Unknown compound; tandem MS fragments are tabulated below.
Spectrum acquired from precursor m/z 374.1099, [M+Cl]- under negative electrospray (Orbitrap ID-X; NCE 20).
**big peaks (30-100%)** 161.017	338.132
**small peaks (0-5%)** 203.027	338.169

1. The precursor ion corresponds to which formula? C19H21ClN3OS-
2. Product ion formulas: 338.132 C19H20N3OS-
3. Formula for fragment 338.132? C19H20N3OS-
4. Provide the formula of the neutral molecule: C19H21N3OS
5. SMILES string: Cc1cc(C)c(NC(=O)CSCc2nc3ccccc3[nH]2)c(C)c1
